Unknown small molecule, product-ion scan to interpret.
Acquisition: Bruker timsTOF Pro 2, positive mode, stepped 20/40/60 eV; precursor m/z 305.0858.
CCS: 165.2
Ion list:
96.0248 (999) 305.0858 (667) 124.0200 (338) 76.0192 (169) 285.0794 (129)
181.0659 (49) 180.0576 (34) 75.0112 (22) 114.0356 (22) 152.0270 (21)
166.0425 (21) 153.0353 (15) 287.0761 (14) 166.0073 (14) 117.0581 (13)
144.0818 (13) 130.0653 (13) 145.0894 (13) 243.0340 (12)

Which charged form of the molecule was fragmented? [M+H]+
Mass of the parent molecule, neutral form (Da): 304.0779
Best-matching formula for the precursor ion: C16H15ClFN2O+
Top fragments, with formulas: 285.0794 C16H14ClN2O+; 124.0200 C6H3FNO+; 96.0248 C5H3FN+
Label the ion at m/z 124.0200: C6H3FNO+
Losses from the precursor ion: FH (hydrogen fluoride) to 285.0794
Provide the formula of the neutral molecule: C16H14ClFN2O
Degrees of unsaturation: 10
Notes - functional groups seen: amide; benzene ring; pyridine; aryl fluoride; aryl chloride
Inferred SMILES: O=C(c1ncccc1F)N1CCCCc2cc(Cl)ccc21
